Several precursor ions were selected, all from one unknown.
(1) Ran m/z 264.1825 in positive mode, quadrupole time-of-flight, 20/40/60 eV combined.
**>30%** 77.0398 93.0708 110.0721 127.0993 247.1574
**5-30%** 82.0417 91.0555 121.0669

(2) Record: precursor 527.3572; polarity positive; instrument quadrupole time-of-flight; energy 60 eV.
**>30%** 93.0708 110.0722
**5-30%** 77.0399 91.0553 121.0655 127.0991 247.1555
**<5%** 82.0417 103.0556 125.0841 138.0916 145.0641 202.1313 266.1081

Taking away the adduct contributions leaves 263.1752 from 264.1825 as [M+H]+, 263.1750 from 527.3572 as [2M+H]+.
Formula	C13H21N5O
Fragments	from the [M+H]+ precursor, 247.1574 C13H19N4O+; 127.0993 C5H11N4+; 110.0721 C5H8N3+; 93.0708 C7H9+; 77.0398 C6H5+
Smiles	CCn1ncc(CNC(=O)C2CC3CC(N)C3C2)n1
